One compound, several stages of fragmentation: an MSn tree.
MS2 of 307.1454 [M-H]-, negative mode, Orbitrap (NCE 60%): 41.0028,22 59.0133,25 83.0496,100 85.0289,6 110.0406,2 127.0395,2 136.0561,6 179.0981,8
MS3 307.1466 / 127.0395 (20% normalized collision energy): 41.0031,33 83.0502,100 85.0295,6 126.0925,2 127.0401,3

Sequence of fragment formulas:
C16H20FN2O3-, minus C10H13FN2 gives C6H7O3-
Formula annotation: C16H21FN2O3. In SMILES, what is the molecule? CC(CC(=O)O)CC(=O)N1CCN(c2ccc(F)cc2)CC1.
